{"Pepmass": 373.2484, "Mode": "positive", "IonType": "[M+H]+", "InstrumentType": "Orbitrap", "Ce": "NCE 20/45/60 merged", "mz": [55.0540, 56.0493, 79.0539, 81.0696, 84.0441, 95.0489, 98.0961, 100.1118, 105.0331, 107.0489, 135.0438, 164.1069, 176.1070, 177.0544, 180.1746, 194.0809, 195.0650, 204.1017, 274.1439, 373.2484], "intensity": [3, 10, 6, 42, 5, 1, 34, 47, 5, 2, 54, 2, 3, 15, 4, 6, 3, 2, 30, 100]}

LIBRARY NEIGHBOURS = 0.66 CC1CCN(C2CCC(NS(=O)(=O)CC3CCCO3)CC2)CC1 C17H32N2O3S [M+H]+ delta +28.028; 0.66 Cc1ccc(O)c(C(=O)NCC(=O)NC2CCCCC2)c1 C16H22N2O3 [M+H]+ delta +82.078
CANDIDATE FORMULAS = C22H32N2O3 (-0.5 ppm), C13H34FN6O3P (-0.8 ppm), C19H36ClF3O (+1.2 ppm), C14H34ClFN6O2 (-1.2 ppm), C15H32N8OS (-2.3 ppm); 16 CHNOPSFCl formulas within 5 ppm
FORMULA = C22H32N2O3
PRECURSOR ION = C22H33N2O3+
FRAGMENTS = 135.0438 C8H7O2+; 100.1118 C6H14N+; 81.0696 C6H9+
RDBE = 8
SMILES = CC1CCN(C2CCC(NC(=O)CC3COc4ccccc4O3)CC2)CC1
